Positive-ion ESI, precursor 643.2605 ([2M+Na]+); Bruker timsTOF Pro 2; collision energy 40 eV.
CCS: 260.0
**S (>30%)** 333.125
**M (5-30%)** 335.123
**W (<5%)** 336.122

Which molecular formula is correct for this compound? C15H22N2O3S
